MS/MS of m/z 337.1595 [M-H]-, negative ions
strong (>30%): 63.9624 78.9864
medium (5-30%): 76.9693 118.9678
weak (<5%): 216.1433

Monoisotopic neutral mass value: 338.1664. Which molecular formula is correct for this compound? C17H26N2O3S. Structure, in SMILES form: CN(C)S(=O)(=O)CC(=O)NCC1CCC(c2ccccc2)CC1. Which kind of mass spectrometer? Bruker timsTOF Pro 2. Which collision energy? 60 eV. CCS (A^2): 189.0.
